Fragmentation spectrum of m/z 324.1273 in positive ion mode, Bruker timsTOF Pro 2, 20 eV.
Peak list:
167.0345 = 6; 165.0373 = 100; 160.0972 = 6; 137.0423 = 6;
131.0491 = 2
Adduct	[M+H]+
Formula	C16H21NO4S
Precursor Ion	C16H22NO4S+
Smiles	C(=O)(O)CN(C(=O)C1CC1c1sccc1C)C1CCOCC1
